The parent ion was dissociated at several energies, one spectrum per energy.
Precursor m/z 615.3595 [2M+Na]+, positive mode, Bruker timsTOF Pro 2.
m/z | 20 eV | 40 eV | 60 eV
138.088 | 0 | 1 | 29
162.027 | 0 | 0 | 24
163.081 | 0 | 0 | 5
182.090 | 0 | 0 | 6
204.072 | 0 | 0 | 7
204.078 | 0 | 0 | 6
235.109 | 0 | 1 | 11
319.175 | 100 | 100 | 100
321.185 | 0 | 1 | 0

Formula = C14H24N4O3
Smiles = CC(C)c1noc(CCNC(=O)N2CC(C)C(CO)C2)n1
Name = (3S,4S)-3-(hydroxymethyl)-4-methyl-N-{2-[3-(propan-2-yl)-1,2,4-oxadiazol-5-yl]ethyl}pyrrolidine-1-carboxamide
